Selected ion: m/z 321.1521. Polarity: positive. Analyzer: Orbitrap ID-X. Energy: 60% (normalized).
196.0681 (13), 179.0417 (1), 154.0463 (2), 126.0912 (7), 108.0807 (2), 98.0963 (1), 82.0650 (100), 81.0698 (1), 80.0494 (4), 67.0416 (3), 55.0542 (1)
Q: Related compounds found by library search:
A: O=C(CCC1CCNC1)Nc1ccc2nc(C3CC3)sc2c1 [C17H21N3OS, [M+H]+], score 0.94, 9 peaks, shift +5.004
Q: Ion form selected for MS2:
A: [M+H]+
Q: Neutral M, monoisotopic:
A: 320.1449
Q: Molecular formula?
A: C16H18F2N4O
Q: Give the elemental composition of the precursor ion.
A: C16H19F2N4O+
Q: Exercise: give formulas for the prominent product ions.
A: 196.0681 C9H8F2N3+, 126.0912 C7H12NO+, 82.0650 C5H8N+, 80.0494 C5H6N+, 67.0416 C4H5N+
Q: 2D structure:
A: O=C(CCC1CCNC1)Nc1cc(-c2cc(F)cc(F)c2)[nH]n1
Q: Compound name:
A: N-[5-(3,5-difluorophenyl)-1H-pyrazol-3-yl]-3-(pyrrolidin-3-yl)propanamide
